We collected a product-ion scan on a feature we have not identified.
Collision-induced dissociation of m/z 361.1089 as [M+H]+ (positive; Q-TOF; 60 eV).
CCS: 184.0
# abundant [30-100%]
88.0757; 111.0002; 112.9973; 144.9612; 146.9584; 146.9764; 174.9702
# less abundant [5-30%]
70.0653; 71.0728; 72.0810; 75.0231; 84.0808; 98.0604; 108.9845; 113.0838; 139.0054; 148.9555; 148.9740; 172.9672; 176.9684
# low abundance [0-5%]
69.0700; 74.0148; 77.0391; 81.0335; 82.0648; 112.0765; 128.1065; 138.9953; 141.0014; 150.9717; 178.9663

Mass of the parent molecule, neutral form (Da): 360.1007. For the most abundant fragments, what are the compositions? 174.9702 C7H5Cl2O+, 146.9764 C6H5Cl2+, 144.9612 C6H3Cl2+, 111.0002 C6H4Cl+, 88.0757 C4H10NO+. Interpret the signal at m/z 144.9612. C6H3Cl2+. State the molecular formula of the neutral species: C16H22Cl2N2O3. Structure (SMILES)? CC(C)(CNC(=O)COc1cc(Cl)ccc1Cl)N1CCOCC1.
